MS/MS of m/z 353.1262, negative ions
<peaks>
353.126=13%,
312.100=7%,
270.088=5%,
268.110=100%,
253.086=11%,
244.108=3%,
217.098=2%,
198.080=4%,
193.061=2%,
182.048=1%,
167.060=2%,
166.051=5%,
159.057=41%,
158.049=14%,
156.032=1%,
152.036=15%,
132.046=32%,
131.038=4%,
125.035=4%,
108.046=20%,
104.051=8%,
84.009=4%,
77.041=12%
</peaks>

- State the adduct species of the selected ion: [M-H]-
- Formula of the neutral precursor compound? C18H18N4O4
- Canonical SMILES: Cc1nocc1C(=O)NC1COCC1Oc1cnn(-c2ccccc2)c1
- Instrument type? Bruker timsTOF Pro 2
- Energy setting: 20/40/60 eV combined
- CCS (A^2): 179.8
